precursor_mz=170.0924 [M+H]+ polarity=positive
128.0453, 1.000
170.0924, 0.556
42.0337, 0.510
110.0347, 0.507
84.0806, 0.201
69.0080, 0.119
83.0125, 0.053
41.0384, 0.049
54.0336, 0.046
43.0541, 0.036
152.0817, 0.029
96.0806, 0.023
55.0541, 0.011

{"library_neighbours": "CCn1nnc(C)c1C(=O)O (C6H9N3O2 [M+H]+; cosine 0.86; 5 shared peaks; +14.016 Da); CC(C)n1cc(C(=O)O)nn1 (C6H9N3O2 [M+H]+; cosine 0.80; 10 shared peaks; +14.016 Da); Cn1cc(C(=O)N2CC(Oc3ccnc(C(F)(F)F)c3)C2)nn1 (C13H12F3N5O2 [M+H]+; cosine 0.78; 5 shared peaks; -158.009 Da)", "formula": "C7H11N3O2", "precursor_ion": "C7H12N3O2+", "smiles": "Cc1c(C(=O)O)nnn1C(C)C", "instrument": "Orbitrap ID-X", "collision_energy": "NCE 20/30/60 merged"}
